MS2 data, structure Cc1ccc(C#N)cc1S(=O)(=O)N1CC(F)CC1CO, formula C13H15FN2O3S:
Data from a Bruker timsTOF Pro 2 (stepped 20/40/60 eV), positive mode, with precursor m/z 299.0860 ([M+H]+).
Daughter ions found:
68.0498:36 80.0498:58 82.0656:63 88.0561:125 89.0389:472 90.0346:36 99.0682:35 102.0711:38 116.0500:999 144.0557:60 180.0115:176 261.0692:118 281.0761:409 283.0707:25 299.0857:39
